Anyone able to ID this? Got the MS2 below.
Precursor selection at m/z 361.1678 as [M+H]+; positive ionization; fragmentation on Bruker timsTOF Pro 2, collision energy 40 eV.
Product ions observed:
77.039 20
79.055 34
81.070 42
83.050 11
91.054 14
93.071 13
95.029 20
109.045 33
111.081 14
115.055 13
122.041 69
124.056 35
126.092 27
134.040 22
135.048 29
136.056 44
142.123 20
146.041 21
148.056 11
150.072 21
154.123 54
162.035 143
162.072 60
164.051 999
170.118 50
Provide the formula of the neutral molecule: C18H21FN4O3. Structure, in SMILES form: C1CC2(CCO1)COCCN(C(=O)c1cn(-c3ccc(F)cc3)nn1)C2. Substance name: 11-[1-(4-fluorophenyl)-1H-1,2,3-triazole-4-carbonyl]-3,8-dioxa-11-azaspiro[5.6]dodecane.
